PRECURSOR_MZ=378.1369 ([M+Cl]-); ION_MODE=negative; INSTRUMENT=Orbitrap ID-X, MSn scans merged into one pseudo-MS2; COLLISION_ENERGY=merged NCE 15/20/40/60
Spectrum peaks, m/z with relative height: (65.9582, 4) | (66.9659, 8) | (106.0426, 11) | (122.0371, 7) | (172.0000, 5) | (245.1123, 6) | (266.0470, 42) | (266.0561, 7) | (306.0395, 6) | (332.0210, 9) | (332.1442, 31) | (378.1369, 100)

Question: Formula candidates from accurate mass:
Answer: C14H25N5O3S (-0.9 ppm), C17H21F4N3 (+1.0 ppm), C15H18FN9 (+1.7 ppm), C13H29NO7S (+3.0 ppm), C14H28ClF2N3S (+4.2 ppm); 21 CHNOPSFCl formulas within 5 ppm
Question: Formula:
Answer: C14H25N5O3S
Question: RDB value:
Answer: 5
Question: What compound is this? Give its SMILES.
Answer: Cc1c(C(C)NC(=O)NC2CCN(S(C)(=O)=O)CC2)cnn1C
Question: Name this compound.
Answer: 3-[1-(1,5-dimethyl-1H-pyrazol-4-yl)ethyl]-1-(1-methanesulfonylpiperidin-4-yl)urea
